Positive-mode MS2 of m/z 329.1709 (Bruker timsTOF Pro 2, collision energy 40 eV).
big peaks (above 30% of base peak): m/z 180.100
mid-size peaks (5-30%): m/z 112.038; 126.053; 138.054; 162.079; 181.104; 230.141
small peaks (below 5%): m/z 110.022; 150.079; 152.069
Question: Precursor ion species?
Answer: [M+H]+
Question: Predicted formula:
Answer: C14H19F3N6
Question: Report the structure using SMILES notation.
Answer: n1cnc2c(cnn2C)c1NCC1CCN(CC(F)(F)F)CC1
